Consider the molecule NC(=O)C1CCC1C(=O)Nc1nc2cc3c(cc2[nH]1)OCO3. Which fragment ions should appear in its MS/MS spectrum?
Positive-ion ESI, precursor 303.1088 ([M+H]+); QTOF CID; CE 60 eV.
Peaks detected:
> 30 %: m/z 146.0359 [C7H4N3O+] 174.0307 [C8H4N3O2+] 204.0414 [C9H6N3O3+]
5–30 %: m/z 91.0300 119.0246 [C6H3N2O+] 120.0567 [C6H6N3+] 148.0515 [C7H6N3O+] 161.0353 [C8H5N2O2+] 162.0426 [C8H6N2O2+] 176.0488 178.0621 [C8H8N3O2+]
≤ 5 %: m/z 93.0456 [C5H5N2+] 103.0299 [C6H3N2+] 157.0649 185.0591 214.0624 [C11H8N3O2+]
